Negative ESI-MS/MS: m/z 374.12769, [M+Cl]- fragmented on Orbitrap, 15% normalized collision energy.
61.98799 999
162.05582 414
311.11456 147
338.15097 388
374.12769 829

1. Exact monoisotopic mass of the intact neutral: 339.1583
2. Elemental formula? C19H21N3O3
3. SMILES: CN1C(=O)CCc2cc(NC(=O)NCC(O)c3ccccc3)ccc21
